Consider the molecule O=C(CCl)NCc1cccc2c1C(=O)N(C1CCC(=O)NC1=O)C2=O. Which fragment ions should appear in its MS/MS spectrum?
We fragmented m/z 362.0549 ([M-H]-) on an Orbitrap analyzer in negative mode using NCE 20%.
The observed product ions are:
**STRONG, > 30 %** 283.0715, 326.0773, 41.9981, 362.0533, 319.0482
